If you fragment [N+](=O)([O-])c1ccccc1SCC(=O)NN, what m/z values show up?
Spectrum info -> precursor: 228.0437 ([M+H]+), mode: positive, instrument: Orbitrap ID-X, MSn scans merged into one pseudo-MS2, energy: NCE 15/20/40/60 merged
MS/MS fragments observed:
- BIG PEAKS [> 30 %]: 55.0289 [C2H3N2+]	73.0393 [C2H5N2O+]	138.0008 [C6H4NOS+]
- MID-SIZE PEAKS [5–30 %]: 43.0177 [C2H3O+]	51.0229	78.0337 [C5H4N+]	228.0440 [C8H10N3O3S+]
